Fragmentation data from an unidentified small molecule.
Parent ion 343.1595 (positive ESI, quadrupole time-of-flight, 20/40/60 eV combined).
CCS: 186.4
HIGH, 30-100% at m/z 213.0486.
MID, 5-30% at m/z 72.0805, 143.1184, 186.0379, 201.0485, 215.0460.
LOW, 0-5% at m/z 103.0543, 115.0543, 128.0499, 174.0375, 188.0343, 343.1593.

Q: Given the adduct [M+H]+, what is the neutral mass? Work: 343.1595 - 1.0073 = 342.1522 Da.
Searched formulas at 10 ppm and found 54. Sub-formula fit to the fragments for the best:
C18H22N4OS +2.3 ppm, 96%
C10H18N10O4 +2.8 ppm, 96%
C15H20F2N4O3 +5.5 ppm, 96%
C11H19FN10S +6.8 ppm, 97%
Coverage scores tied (C18H22N4OS, C11H19FN10S); formula set to C18H22N4OS (+2.3 ppm, RDBE 10).
Key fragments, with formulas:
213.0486 C12H9N2S+, loss of C6H14N2O
201.0485 C11H9N2S+, loss of C7H14N2O
143.1184 C7H15N2O+, loss of C11H8N2S
72.0805 C4H10N+, loss of C14H13N3OS
Q: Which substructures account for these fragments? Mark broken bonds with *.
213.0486 *Cc1c(-c2ccccc2)nc2sccn12
201.0485 *c1c(-c2ccccc2)nc2sccn12
143.1184 *CN(C)CC(=O)NC(C)C
The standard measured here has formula C18H22N4OS and structure C(C)(C)NC(=O)CN(C)Cc1c(-c2ccccc2)nc2sccn12.
